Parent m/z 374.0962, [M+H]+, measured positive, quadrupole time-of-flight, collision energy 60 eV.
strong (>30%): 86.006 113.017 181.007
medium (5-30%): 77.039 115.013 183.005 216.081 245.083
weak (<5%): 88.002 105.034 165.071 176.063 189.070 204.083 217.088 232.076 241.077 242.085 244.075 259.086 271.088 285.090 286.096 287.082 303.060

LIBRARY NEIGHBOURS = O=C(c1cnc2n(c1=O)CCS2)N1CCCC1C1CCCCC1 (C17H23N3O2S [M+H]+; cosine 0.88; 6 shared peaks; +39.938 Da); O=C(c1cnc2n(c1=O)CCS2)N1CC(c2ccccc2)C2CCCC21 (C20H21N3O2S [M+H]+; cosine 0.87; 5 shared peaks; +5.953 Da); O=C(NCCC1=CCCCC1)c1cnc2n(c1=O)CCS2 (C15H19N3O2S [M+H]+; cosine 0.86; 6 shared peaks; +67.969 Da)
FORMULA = C21H15N3O2S
DIAGNOSTIC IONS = 77.039 = phenyl
RDBE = 16
SMILES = O=C(Nc1ccccc1C#Cc1ccccc1)c1cnc2n(c1=O)CCS2
